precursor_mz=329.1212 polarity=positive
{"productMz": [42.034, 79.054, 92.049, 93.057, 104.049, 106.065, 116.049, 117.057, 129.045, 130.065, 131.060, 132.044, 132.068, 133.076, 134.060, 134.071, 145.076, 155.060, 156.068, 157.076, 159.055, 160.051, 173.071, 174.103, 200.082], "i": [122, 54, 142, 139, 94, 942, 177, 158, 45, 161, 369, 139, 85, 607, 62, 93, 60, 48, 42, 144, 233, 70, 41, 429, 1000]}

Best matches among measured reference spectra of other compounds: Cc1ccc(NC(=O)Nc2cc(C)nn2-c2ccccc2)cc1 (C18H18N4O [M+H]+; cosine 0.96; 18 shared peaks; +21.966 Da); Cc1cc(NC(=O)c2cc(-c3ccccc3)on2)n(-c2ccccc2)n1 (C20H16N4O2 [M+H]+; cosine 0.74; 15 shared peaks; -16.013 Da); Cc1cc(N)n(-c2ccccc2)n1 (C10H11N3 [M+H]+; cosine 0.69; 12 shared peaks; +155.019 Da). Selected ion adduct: [M+H]+. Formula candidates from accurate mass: C17H14F2N4O (+1.1 ppm), C12H12N10O2 (-1.7 ppm), C14H21ClN4OS (+4.5 ppm); 28 CHNOPSFCl formulas within 5 ppm. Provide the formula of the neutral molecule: C17H14F2N4O. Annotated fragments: 200.082 C11H10N3O+, 174.103 C10H12N3+, 157.076 C10H9N2+, 145.076 C9H9N2+, 92.049 C6H6N+. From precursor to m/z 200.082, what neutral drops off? C6H5F2N. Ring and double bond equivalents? 12. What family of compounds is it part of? Azoles / Pyrazoles. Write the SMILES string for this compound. Cc1cc(NC(=O)Nc2ccc(F)c(F)c2)n(-c2ccccc2)n1. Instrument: Orbitrap ID-X. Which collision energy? NCE 60.
